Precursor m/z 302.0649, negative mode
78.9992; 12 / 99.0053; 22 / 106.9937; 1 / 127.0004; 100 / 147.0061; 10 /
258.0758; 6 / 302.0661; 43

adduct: [M-H]-
neutral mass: 303.0718
formula: C13H12F3NO4
fragments: 258.0758 C12H11F3NO2-, 147.0061 C6H2F3O-, 127.0004 C6HF2O-, 99.0053 C5HF2-
smiles: CC1CN(C(=O)c2cc(F)c(F)c(O)c2F)CC1C(=O)O
name: rac-(3R,4R)-4-methyl-1-(2,4,5-trifluoro-3-hydroxybenzoyl)pyrrolidine-3-carboxylic acid
instrument: Bruker timsTOF Pro 2
collision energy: stepped 20/40/60 eV
ccs: 163.0
